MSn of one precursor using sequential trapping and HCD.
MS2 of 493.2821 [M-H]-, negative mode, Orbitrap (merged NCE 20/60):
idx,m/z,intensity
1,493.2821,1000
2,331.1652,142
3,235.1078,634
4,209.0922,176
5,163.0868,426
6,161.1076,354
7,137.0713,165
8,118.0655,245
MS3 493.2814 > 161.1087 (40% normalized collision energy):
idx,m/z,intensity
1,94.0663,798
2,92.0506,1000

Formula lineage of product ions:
C28H37N4O4- -(C18H24N2O4)-> C10H13N2-
Formula	C28H38N4O4
Smiles	CCOC(=O)c1c(C)[nH]c(C(=O)N2CCC(C(C)C(=O)N3CCN(c4ccccc4)CC3)CC2)c1C
